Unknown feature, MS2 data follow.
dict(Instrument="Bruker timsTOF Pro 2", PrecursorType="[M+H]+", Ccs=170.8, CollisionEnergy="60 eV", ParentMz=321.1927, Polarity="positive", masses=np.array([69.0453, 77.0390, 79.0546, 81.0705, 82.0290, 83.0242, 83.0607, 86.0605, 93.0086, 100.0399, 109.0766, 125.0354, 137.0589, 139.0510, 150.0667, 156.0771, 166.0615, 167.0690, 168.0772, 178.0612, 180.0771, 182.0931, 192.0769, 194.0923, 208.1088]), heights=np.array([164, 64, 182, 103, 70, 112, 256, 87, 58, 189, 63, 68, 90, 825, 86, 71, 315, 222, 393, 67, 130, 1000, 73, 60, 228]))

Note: [M+H]+ assumed; M = 321.1927 - 1.0073 = 320.1854 Da.
Mass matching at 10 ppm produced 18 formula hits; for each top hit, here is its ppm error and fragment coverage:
C16H24N4O3 +1.8 ppm, 99%
C11H25ClN8O +4.5 ppm, 86%
C10H25N8O2P +5.0 ppm, 88%
C9H21FN10O2 +6.6 ppm, 84%
Top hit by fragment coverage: C16H24N4O3 [+1.8 ppm, RDBE 7]
Candidate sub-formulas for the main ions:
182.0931 C8H12N3O2+, loss of C8H13NO
168.0772 C7H10N3O2+, loss of C9H15NO
166.0615 C7H8N3O2+, loss of C9H17NO
139.0510 C6H7N2O2+, loss of C10H18N2O
83.0607 C4H7N2+, loss of C12H18N2O3
Identity: 1-[1-(4,6-dimethoxypyrimidin-2-yl)azepan-4-yl]pyrrolidin-2-one, C16H24N4O3, structure COc1cc(OC)nc(N2CCCC(N3CCCC3=O)CC2)n1.
